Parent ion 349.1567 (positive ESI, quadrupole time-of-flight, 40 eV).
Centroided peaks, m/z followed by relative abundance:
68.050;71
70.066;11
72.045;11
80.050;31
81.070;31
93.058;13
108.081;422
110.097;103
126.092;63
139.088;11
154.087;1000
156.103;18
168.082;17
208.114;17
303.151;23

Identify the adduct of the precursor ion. [M+H]+
Mass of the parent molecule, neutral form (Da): 348.1485
The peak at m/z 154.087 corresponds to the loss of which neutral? C10H10FNO2
Neutral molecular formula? C18H21FN2O4
What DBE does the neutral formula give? 9
Canonical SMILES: O=C(O)C1CCC(C(=O)N2CCOc3ccc(F)cc3C2)N1C1CC1
